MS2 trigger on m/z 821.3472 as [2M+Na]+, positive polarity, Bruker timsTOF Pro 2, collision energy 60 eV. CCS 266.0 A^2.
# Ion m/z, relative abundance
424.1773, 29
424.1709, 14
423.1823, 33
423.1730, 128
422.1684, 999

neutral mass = 399.1794
formula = C21H25N3O5
